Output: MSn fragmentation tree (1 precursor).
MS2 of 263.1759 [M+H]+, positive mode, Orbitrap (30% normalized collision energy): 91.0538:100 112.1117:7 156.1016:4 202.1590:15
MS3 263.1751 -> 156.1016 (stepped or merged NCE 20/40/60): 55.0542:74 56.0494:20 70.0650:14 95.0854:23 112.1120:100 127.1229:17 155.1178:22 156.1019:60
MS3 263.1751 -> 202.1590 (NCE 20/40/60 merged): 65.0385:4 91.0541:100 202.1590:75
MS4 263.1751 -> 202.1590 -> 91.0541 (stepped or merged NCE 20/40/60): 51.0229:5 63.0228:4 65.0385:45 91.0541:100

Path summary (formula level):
C15H23N2O2+ -(C7H9N)-> C8H14NO2+
C15H23N2O2+ -(CH3NO2)-> C14H20N+ -(C7H13N)-> C7H7+
What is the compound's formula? C15H22N2O2. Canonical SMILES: CC1(C)CC(N)CN(C(=O)OCc2ccccc2)C1. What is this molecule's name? Benzyl (S)-5-amino-3,3-dimethylpiperidine-1-carboxylate.
